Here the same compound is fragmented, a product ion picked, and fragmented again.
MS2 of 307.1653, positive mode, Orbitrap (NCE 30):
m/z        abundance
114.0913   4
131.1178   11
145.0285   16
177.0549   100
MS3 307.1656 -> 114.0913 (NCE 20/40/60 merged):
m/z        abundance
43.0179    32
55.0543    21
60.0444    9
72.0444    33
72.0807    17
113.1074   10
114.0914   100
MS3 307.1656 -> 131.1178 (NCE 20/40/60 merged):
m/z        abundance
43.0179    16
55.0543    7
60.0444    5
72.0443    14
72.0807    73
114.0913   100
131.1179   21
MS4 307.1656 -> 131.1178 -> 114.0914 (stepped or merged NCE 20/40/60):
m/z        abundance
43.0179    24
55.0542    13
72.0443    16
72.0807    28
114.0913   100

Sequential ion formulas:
C16H23N2O4+ -(C10H11NO3)-> C6H12NO+
C16H23N2O4+ -(C10H8O3)-> C6H15N2O+ -(H3N)-> C6H12NO+
1. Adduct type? [M+H]+
2. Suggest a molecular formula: C16H22N2O4
3. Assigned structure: COc1cc(C=CC(=O)NCCCCNC(C)=O)ccc1O
4. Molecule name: (E)-N-(4-acetamidobutyl)-3-(4-hydroxy-3-methoxyphenyl)prop-2-enamide
